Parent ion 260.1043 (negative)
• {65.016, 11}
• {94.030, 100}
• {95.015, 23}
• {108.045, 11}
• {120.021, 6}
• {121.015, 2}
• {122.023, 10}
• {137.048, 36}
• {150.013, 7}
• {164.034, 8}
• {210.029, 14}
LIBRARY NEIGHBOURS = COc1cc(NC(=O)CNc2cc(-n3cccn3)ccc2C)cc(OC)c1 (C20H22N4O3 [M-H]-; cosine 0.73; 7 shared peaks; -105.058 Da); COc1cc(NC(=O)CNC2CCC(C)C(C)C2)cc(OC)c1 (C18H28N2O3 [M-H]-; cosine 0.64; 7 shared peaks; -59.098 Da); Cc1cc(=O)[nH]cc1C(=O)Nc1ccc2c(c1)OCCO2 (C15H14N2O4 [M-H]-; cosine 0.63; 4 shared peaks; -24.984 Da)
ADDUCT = [M-H]-
FORMULA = C13H15N3O3
SMILES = COc1cc(NC(=O)c2cnn(C)c2)cc(OC)c1
NAME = N-(3,5-dimethoxyphenyl)-1-methyl-1H-pyrazole-4-carboxamide
INSTRUMENT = Bruker timsTOF Pro 2
COLLISION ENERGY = 60 eV
CCS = 167.3
